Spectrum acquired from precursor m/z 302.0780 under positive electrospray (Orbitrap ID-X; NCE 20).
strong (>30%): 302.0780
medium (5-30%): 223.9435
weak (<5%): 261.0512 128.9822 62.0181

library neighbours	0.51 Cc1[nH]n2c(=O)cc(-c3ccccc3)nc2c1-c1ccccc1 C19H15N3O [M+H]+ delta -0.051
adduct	[M+H]+
formula	C15H15N3S2
precursor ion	C15H16N3S2+
smiles	c1sc(Nc2ccc(C)cc2)nc1-c1sc(C)nc1C
name	(2',4'-Dimethyl-[4,5']bithiazolyl-2-yl)-p-tolyl-amine
